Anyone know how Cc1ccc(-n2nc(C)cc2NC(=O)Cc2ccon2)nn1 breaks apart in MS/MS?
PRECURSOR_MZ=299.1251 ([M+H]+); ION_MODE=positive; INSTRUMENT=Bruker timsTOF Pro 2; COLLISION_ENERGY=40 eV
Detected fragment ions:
≤ 5 %: 80.0505 81.0585 95.0615 [C5H7N2+] 108.0584 120.0583 134.0721 146.0723 147.0784 189.0781 [C9H9N4O+]
5–30 %: 82.0298 [C4H4NO+] 109.0646 110.0247 [C5H4NO2+] 122.0723 [C6H8N3+] 149.0836 [C7H9N4+] 173.0828 [C9H9N4+] 216.0890 [C10H10N5O+]
> 30 %: 190.1094 [C9H12N5+]
Ion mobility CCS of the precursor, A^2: 165.3
